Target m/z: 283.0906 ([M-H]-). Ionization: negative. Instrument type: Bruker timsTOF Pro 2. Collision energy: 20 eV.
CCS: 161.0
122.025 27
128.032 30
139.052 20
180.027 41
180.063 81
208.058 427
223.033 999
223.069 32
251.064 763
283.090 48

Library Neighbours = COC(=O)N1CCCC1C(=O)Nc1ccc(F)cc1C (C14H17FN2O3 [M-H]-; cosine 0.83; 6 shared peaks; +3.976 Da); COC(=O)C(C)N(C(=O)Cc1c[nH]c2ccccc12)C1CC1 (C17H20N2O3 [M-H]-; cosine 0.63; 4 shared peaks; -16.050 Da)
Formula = C13H14F2N2O3
Fragments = 251.064 C12H9F2N2O2-; 223.069 C11H9F2N2O-; 223.033 C10H5F2N2O2-; 208.058 C11H8F2NO-; 180.063 C10H8F2N-; 180.027 C9H4F2NO-; 128.032 C6H4F2N-
Smiles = COC(=O)N1CCCC1C(=O)Nc1ccc(F)c(F)c1
